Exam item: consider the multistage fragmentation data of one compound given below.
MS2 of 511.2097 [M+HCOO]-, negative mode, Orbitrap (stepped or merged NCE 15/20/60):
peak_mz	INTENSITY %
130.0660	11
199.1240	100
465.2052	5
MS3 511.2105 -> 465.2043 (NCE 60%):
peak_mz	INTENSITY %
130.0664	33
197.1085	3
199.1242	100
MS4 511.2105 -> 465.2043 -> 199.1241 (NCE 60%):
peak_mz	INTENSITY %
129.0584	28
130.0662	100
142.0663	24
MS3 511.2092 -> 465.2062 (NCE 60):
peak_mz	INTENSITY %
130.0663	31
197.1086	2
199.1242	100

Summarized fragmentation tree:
C28H27N6O4- -(CH2O2)-> C27H25N6O2- -(C14H10N4O2)-> C13H15N2-
1. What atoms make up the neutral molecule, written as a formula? C27H26N6O2
2. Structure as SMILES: O=C(Nc1cccc(Cn2nc3ccccn3c2=O)c1)N1CCCC(c2cc3ccccc3[nH]2)C1
